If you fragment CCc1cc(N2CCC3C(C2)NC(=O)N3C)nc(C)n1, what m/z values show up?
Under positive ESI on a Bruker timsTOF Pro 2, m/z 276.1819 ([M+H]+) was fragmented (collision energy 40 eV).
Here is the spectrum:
Minor: m/z 80.050 [C5H6N+], 82.066 [C5H8N+], 96.045 [C5H6NO+], 123.092 [C7H11N2+], 137.098, 161.108 [C10H13N2+], 188.119 [C11H14N3+], 189.124, 233.177 [C13H21N4+]
Moderate: m/z 121.077 [C7H9N2+], 138.103 [C7H12N3+], 164.119 [C9H14N3+], 174.104 [C10H12N3+], 176.119 [C10H14N3+], 190.134 [C11H16N3+], 205.146 [C11H17N4+], 245.141 [C13H17N4O+]
Major: m/z 150.103 [C8H12N3+], 202.135 [C12H16N3+], 276.183 [C14H22N5O+]
Ion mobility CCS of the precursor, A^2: 163.4
